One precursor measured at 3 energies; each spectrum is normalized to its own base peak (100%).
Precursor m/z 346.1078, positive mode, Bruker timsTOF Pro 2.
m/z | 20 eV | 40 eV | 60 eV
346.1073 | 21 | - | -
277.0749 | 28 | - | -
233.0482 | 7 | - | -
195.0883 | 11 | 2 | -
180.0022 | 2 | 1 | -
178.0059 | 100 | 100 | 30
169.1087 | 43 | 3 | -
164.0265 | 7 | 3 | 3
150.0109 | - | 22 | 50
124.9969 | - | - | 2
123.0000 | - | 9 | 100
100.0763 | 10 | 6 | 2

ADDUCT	[M+H]+
FORMULA	C16H16ClN5O2
SMILES	O=C(c1cc2cc(Cl)ccc2[nH]1)N1CCOC(Cn2ccnn2)C1
